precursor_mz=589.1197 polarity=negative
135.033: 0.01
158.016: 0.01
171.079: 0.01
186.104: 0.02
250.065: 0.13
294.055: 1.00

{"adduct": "[2M-H]-", "formula": "C12H13N3O4S", "fragments": "294.055 C12H12N3O4S-", "groups": "carboxylic acid; aniline nitrogen; sulfonamide; benzene ring; imidazole", "smiles": "Cc1nc(S(=O)(=O)Nc2ccc(C(=O)O)cc2)cn1C", "instrument": "Bruker timsTOF Pro 2", "collision_energy": "stepped 20/40/60 eV", "ccs": "275.9"}
